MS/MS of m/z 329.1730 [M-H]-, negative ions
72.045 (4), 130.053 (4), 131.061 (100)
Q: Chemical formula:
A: C16H22N6O2
Q: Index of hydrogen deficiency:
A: 9
Q: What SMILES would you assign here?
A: CNC(=O)CC1(O)CCCN(c2nnnn2-c2ccc(C)cc2)C1
Q: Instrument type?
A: Bruker timsTOF Pro 2
Q: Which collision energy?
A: 40 eV
Q: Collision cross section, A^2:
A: 173.9
